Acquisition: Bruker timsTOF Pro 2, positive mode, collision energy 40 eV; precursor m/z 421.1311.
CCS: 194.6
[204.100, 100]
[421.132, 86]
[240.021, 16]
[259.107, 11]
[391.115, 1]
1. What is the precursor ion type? [M+Na]+
2. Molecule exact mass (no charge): 398.1413
3. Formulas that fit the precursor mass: C20H22N4O3S (+1.6 ppm), C12H23F5N4O3S (+2.0 ppm), C9H25ClF2N8O3S (-2.0 ppm), C19H25Cl2FN4 (-5.4 ppm); 145 CHNOPSFCl formulas within 10 ppm
4. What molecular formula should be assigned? C20H22N4O3S
5. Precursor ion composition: C20H22N4NaO3S+
6. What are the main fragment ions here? 240.021 C12H6N3OS+, 204.100 C10H15NNaO2+
7. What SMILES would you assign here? COCc1ccc(C2CCCN2C(=O)NCc2nnc(-c3ccccc3)s2)o1
8. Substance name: 2-[5-(methoxymethyl)furan-2-yl]-N-[(5-phenyl-1,3,4-thiadiazol-2-yl)methyl]pyrrolidine-1-carboxamide
